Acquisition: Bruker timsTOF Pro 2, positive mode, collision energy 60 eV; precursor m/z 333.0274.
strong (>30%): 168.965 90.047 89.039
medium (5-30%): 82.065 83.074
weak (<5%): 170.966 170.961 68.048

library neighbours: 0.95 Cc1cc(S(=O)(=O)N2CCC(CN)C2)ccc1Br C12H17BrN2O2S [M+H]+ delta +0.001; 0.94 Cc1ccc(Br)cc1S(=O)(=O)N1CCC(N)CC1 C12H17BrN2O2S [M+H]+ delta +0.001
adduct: [M+H]+
formula: C12H17BrN2O2S
fragments: 168.965 C7H6Br+, 90.047 C7H6+, 89.039 C7H5+
smiles: Cc1ccc(Br)cc1S(=O)(=O)N1CCC(CN)C1
